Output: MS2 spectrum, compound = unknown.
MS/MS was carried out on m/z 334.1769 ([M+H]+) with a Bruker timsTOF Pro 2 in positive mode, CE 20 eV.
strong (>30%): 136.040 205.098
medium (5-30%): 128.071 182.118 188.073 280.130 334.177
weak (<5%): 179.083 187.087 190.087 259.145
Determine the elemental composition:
C17H23N3O4
Proposed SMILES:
Cc1ccc(C(=O)NC2CC(N(CC(=O)O)CC3CC3)C2)c(=O)[nH]1
